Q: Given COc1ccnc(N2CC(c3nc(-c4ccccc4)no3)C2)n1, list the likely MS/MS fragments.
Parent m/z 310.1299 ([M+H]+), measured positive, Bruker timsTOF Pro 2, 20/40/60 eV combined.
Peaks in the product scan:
ms2 = [
    (310.130, 36),
    (192.077, 6),
    (173.071, 4),
    (164.082, 3),
    (138.067, 100),
    (109.040, 32),
    (82.029, 4),
    (77.039, 2),
    (69.045, 4)
]
